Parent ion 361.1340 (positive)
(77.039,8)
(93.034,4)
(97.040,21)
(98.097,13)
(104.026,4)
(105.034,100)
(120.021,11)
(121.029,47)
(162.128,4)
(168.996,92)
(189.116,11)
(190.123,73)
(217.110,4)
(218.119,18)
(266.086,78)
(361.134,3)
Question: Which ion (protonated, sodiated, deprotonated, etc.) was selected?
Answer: [M+H]+
Question: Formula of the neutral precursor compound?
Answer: C17H20N4O3S
Question: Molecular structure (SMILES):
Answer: O=C(Nc1ccncn1)c1cccc(S(=O)(=O)N2CCCCCC2)c1
Question: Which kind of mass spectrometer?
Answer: Bruker timsTOF Pro 2
Question: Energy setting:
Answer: 40 eV
Question: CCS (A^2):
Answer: 197.1
